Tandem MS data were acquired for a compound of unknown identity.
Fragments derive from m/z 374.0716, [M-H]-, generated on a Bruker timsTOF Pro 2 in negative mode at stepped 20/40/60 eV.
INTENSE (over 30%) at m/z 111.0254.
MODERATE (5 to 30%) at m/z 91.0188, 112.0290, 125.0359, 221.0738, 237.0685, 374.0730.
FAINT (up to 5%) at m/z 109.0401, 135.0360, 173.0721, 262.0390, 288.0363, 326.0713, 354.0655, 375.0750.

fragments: 111.0254 C6H4FO-, 91.0188 C6H3O-
formula: C18H15ClFN3O3
rdbe: 12
smiles: CCC(Oc1ccccc1F)C(=O)Nc1nonc1-c1ccc(Cl)cc1
